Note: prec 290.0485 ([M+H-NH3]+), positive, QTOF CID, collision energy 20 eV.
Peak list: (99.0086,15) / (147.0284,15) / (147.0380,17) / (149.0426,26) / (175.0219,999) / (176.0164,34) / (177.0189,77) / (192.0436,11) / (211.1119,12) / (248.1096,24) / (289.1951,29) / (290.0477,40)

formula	C14H14N2O4S
precursor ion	C14H12NO4S+
fragments	176.0164 C9H6NOS+; 175.0219 C10H7OS+
groups	carboxylic acid; amide; benzene ring; thiophene
smiles	Cc1c(C(=O)NC(CC(N)=O)C(=O)O)sc2ccccc12
name	3-carbamoyl-2-[(3-methyl-1-benzothiophen-2-yl)formamido]propanoic acid
